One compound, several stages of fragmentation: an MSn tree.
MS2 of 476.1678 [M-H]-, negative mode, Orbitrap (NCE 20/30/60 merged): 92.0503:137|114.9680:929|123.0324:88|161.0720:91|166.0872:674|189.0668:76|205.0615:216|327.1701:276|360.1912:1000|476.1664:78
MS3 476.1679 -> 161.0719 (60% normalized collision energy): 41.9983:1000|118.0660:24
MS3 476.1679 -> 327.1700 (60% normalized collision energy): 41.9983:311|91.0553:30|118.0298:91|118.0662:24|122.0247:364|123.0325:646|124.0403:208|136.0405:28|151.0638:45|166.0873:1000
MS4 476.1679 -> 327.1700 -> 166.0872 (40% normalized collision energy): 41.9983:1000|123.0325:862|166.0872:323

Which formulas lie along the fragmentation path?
C23H30N3O4S2- -(C14H21NO3S2)-> C9H9N2O-
C23H30N3O4S2- -(C4H7NOS2)-> C19H23N2O3- -(C10H11NO)-> C9H12NO2-
Q: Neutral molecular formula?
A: C23H31N3O4S2
Q: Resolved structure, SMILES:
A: CNC(=O)C(Cc1ccccc1)NC(=O)C(CC(C)C)C(CSc1cccs1)C(=O)NO
Q: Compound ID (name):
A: batimastat
